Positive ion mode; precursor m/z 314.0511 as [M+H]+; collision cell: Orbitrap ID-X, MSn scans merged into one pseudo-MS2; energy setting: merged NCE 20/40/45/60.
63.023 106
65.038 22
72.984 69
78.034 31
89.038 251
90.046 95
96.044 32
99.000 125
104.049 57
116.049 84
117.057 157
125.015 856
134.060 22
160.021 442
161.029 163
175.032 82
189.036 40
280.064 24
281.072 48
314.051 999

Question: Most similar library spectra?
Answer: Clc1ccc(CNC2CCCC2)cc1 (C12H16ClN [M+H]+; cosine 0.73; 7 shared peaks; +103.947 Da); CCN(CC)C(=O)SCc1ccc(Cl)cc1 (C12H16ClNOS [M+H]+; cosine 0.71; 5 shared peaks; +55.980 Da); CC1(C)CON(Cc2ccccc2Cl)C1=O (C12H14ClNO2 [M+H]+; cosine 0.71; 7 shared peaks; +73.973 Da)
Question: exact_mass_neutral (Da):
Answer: 313.0440
Question: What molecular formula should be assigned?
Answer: C16H12ClN3S
Question: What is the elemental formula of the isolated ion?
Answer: C16H13ClN3S+
Question: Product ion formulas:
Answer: 189.036 C9H7N3S+; 125.015 C7H6Cl+; 90.046 C7H6+; 89.038 C7H5+; 63.023 C5H3+
Question: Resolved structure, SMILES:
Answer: Clc1ccc(CSc2ccc(-c3ccccn3)nn2)cc1
